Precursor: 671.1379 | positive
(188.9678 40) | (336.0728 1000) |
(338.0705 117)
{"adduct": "[2M+H]+", "neutral_mass": "335.0650", "formula": "C16H17NO3S2", "smiles": "C(=O)(c1csc(S(C)(=O)=O)c1)N1CCCc2ccc(C)cc21", "instrument": "Bruker timsTOF Pro 2", "collision_energy": "40 eV", "ccs": "240.6"}
